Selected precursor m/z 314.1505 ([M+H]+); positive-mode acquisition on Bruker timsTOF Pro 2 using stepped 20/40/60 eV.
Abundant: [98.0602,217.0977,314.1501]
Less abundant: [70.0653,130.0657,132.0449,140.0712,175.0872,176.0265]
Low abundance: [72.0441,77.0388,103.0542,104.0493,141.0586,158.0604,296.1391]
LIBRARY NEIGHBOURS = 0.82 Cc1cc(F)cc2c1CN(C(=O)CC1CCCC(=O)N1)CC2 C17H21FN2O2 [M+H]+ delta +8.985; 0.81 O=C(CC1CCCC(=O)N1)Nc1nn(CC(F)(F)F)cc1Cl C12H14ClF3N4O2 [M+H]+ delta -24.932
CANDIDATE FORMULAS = C8H21FN7O3P (+1.5 ppm), C17H19N3O3 (+1.9 ppm), C12H20ClN7O (+4.6 ppm), C9H24ClN7OS (-6.2 ppm), C17H19F4N (-6.8 ppm); 35 CHNOPSFCl formulas within 10 ppm
FORMULA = C17H19N3O3
SMILES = N#Cc1ccc(OC2CN(C(=O)CC3CCCC(=O)N3)C2)cc1
